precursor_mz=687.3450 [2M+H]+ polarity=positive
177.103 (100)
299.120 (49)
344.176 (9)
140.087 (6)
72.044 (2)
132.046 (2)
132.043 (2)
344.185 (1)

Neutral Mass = 343.1696
Formula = C19H22FN3O2
Fragments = 140.087 C8H11FN+
Groups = amide; aniline nitrogen; benzene ring; aryl fluoride
Smiles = CCN(C(=O)CNc1ccc(C(=O)N(C)C)cc1)c1ccc(F)cc1
Instrument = Bruker timsTOF Pro 2
Collision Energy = 60 eV
Ccs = 269.6
